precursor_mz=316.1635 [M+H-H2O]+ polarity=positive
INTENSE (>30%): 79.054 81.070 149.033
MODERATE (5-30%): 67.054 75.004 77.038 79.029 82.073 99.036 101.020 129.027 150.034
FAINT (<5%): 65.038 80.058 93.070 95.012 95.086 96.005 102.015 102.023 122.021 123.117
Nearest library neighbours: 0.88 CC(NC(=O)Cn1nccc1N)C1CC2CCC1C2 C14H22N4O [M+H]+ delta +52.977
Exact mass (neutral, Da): 333.1664
Formula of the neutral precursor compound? C15H22F3N3O2
What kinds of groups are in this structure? amide; alcohol; pyrazole; trifluoromethyl
Top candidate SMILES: CC(O)(CNC(=O)Cn1ccc(C(F)(F)F)n1)C1CCCCC1
Instrument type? Bruker timsTOF Pro 2
Energy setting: 60 eV
CCS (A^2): 173.3
